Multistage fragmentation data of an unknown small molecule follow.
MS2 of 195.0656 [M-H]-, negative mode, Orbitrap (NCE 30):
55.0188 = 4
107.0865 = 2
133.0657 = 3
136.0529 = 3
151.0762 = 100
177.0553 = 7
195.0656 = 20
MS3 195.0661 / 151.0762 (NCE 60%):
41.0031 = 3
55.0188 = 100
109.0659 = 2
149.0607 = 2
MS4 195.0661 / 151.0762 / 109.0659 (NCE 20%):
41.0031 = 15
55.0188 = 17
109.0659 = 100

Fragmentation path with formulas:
C10H11O4-, minus CO2 gives C9H11O2-, minus C2H2O gives C7H9O-
{"formula": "C10H12O4", "smiles": "OC(=O)c1c(C)c(C)c(O)c(C)c1O", "name": "2,4-dihydroxy-3,5,6-trimethylbenzoic acid", "reported_from": "Umbelopsis ramanniana, Aspergillus nidulans"}
